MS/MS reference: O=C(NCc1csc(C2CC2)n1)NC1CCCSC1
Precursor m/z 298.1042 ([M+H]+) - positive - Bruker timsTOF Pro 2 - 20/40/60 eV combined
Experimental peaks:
70.996:110 101.043:325 138.038:999 155.064:535 181.043:273 298.105:80
